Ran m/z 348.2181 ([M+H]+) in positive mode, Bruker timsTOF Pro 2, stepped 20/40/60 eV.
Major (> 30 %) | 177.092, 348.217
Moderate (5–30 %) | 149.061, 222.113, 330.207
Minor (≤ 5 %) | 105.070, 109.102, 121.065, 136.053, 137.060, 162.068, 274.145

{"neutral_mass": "347.2097", "precursor_ion": "C20H30NO4+", "neutral_losses": "H2O (water) to 330.207", "formula": "C20H29NO4", "name": "2-(2,3-dihydro-1,4-benzodioxin-6-yl)-2-methyl-N-(2,2,5,5-tetramethyloxolan-3-yl)propanamide", "smiles": "C1COc2ccc(C(C)(C)C(=O)NC3CC(C)(C)OC3(C)C)cc2O1"}
